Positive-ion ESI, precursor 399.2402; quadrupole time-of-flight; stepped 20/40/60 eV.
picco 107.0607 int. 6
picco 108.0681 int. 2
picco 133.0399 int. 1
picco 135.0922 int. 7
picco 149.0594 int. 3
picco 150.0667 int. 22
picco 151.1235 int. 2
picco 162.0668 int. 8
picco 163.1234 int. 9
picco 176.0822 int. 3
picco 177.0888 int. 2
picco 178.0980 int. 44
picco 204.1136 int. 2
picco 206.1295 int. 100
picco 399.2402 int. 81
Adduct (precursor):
[M+H]+
What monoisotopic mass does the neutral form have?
398.2318
Which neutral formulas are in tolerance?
C15H30N10OS (+1.1 ppm), C19H37ClF2N2S (-1.2 ppm), C22H30N4O3 (+2.8 ppm), C27H30N2O (-7.3 ppm); 58 CHNOPSFCl formulas within 10 ppm
So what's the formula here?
C22H30N4O3
Fragment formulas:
206.1295 C11H16N3O+, 178.0980 C9H12N3O+, 163.1234 C10H15N2+
Deduced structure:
CCN(CC1COc2ccccc2O1)C(=O)NCc1ccc(N(CC)CC)nc1
